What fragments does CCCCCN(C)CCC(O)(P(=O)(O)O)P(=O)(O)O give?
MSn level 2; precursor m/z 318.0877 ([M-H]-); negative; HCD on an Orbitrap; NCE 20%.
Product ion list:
318.087 : 1.000 [C9H22NO7P2-]
236.105 : 0.968 [C9H19NO4P-]
300.076 : 0.606 [C9H20NO6P2-]
282.066 : 0.283 [C9H18NO5P2-]
186.956 : 0.152 [C2H5O6P2-]
198.956 : 0.073 [C3H5O6P2-]
78.959 : 0.046 [O3P-]
142.930 : 0.039 [HO5P2-]
96.969 : 0.032 [H2O4P-]
